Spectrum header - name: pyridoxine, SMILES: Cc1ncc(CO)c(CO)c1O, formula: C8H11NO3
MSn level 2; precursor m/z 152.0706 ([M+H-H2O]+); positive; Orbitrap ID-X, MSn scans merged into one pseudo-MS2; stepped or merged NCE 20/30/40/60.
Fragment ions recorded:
S over 30%: 134.0598 | M 5 to 30%: 51.0228; 65.0384; 77.0383; 79.0540; 80.0492; 95.0489; 106.0649; 124.0756; 152.0704 | W up to 5%: 53.0384
